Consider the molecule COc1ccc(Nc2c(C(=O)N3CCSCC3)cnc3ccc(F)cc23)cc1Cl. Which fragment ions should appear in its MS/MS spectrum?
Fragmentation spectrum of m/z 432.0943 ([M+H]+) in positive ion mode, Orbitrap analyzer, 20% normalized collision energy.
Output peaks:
329.049 ... 24, 432.094 ... 100
